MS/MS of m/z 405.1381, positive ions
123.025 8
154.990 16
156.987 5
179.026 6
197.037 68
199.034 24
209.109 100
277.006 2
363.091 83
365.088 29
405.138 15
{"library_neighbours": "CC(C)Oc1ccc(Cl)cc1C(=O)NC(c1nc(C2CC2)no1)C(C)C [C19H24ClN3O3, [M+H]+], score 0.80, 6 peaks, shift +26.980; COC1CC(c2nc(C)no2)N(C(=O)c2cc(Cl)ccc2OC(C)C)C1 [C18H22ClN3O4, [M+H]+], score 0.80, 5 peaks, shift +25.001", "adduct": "[M+H]+", "formula": "C21H22ClFN2O3", "groups": "amide, benzene ring, piperazine, aryl fluoride, aryl chloride", "smiles": "N1(C(=O)c2cccc(F)c2)CCN(C(=O)c2cc(Cl)ccc2OC(C)C)CC1", "instrument": "Bruker timsTOF Pro 2", "collision_energy": "20 eV", "ccs": "198.2"}
